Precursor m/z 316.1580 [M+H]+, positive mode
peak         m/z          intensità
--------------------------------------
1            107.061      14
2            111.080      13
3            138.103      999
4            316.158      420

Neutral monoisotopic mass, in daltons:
315.1495
Formula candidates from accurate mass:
C16H18FN5O (+3.8 ppm), C13H22FN5OS (-6.9 ppm), C13H24F3NO2S (+8.7 ppm); 32 CHNOPSFCl formulas within 10 ppm
Which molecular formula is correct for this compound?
C16H18FN5O
Identify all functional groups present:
benzene ring; pyrazole; aryl fluoride
Assigned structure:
Cc1ccc(-c2noc(C(C)Nc3cnn(C)c3C)n2)cc1F
Instrument:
Bruker timsTOF Pro 2
Which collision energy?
20 eV
CCS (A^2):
183.1
